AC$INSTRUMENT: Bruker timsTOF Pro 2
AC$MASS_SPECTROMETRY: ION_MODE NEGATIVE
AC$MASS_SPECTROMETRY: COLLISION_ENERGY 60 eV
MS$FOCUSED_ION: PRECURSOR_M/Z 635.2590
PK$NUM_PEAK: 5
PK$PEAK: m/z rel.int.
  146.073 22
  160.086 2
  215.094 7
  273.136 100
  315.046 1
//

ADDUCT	[2M-H]-
FORMULA	C15H18N4O4
SMILES	N1(C(=O)c2cc(C)nc3c2cnn3C)CCOCC1CC(=O)O
